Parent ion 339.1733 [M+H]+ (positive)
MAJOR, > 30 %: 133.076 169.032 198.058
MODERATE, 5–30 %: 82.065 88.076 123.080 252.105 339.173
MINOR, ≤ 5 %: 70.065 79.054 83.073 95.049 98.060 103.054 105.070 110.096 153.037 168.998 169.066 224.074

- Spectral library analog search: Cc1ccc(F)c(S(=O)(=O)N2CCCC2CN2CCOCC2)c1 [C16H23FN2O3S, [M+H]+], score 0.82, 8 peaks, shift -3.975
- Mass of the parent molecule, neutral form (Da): 338.1664
- Formula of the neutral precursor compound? C17H26N2O3S
- Product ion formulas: 252.105 C13H18NO2S+; 198.058 C9H12NO2S+; 169.032 C8H9O2S+; 123.080 C8H11O+; 88.076 C4H10NO+
- Structure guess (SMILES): CCc1ccc(S(=O)(=O)N2CCC(N3CCC(O)C3)CC2)cc1
- Instrument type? Orbitrap ID-X
- CE: NCE 45
